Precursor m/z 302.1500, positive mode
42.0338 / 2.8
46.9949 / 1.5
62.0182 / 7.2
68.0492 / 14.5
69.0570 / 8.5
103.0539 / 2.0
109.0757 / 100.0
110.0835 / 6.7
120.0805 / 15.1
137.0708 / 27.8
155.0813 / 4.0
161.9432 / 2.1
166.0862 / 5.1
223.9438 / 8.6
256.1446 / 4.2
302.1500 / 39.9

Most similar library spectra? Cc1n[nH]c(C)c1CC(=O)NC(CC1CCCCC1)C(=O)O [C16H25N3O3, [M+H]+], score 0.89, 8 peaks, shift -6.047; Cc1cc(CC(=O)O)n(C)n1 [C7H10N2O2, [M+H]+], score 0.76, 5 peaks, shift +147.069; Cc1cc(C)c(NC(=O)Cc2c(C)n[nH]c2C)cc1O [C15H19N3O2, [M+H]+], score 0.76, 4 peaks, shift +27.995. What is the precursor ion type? [M+H]+. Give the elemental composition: C16H19N3O3. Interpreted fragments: 256.1446 C15H18N3O+; 166.0862 C9H12NO2+; 137.0708 C7H9N2O+; 120.0805 C8H10N+; 110.0835 C6H10N2+; 109.0757 C6H9N2+. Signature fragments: 120.0805 = phenylalanine immonium. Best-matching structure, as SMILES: Cc1n[nH]c(C)c1CC(=O)NC(Cc1ccccc1)C(=O)O. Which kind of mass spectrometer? Orbitrap ID-X. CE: NCE 20/30/60 merged.
